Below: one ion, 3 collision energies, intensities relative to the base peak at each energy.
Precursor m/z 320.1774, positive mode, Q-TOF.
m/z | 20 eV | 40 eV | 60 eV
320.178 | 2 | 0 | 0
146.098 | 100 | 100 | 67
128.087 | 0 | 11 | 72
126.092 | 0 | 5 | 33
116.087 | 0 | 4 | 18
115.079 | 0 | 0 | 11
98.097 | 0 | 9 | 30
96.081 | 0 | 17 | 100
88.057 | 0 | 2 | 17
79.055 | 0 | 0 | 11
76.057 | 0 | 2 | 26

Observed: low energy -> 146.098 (C7H13FNO+) base peak; high energy -> 96.081 (C6H10N+) base peak.
Q: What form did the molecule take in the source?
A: [M+H]+
Q: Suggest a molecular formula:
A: C17H22FN3O2
Q: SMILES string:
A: n1c(Cc2ccccc2C)noc1CN1CCCC(F)(CO)C1
